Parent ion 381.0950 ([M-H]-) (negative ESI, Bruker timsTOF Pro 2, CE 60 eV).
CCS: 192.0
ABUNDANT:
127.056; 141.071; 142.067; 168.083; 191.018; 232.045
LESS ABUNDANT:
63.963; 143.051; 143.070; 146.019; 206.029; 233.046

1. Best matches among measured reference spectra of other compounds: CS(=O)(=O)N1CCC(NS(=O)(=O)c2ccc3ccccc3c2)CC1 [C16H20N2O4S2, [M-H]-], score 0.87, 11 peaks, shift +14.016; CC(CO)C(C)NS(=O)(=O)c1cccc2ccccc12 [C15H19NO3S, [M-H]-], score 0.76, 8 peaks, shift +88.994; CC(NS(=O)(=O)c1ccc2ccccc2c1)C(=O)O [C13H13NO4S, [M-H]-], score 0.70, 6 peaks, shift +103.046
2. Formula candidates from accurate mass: C17H22N2O4S2 (+0.5 ppm), C15H22ClF2N2O3P (-0.5 ppm), C19H17F3O5 (-1.4 ppm), C17H23ClN4S2 (-7.8 ppm); 165 CHNOPSFCl formulas within 10 ppm
3. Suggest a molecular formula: C17H22N2O4S2
4. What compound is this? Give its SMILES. CCS(=O)(=O)N1CCC(NS(=O)(=O)c2ccc3ccccc3c2)CC1
